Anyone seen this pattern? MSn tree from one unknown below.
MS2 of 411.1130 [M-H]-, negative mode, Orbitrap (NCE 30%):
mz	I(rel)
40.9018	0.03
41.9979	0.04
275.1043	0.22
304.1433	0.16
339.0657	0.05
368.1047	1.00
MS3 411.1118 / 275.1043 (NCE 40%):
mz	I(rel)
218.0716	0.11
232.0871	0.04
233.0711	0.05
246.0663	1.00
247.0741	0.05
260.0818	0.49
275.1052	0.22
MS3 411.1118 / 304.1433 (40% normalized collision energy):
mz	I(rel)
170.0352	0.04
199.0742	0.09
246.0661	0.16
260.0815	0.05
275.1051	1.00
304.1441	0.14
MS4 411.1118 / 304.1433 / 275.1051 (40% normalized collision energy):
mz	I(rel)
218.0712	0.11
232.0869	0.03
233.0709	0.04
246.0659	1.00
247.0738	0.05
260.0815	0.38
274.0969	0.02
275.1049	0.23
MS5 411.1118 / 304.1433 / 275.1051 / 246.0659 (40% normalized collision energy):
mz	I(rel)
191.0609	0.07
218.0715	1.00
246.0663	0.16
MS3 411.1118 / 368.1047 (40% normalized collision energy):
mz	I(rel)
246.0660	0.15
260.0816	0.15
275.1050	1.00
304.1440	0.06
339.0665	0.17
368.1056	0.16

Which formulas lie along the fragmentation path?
C20H19N4O4S-, minus CHNO3S gives C19H18N3O-, minus C2H5 gives C17H13N3O-, minus C2H5 gives C15H8N3O-
C20H19N4O4S-, minus CHNO gives C19H18N3O3S-
1. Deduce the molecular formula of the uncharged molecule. C20H20N4O4S
2. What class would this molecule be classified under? Organoheterocyclic compounds > Benzimidazoles
3. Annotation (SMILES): c12cc(NC3=C(C(N)=O)S(=O)(=O)c4ccccc43)ccc1n(CC)c(=O)n2CC
4. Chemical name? 3-[(1,3-DIETHYL-2-OXO-2,3-DIHYDRO-1H-1,3-BENZIMIDAZOL-5-YL)AMINO]-1,1-DIOXO-1H-1-BENZOTHIOPHENE-2-CARBOXAMIDE
